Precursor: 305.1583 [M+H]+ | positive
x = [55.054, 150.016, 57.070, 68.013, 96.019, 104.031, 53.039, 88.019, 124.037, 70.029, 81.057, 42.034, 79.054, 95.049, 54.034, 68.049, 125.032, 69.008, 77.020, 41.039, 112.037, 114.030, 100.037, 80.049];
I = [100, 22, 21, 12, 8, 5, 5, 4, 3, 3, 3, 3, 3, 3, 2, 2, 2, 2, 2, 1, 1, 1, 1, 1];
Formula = C13H19F3N4O
Precursor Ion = C13H20F3N4O+
Fragments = 150.016 C5H3F3NO+; 104.031 C4H4F2N+; 96.019 C3H2N3O+; 57.070 C4H9+; 55.054 C4H7+
Diagnostic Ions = 57.070 = butyl cation
Smiles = n1nn(C(C)(C)C)cc1C(=O)N(CC(F)(F)F)C1CCC1
Name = 1-tert-butyl-N-cyclobutyl-N-(2,2,2-trifluoroethyl)-1H-1,2,3-triazole-4-carboxamide
Instrument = Orbitrap ID-X
Collision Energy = 60% (normalized)
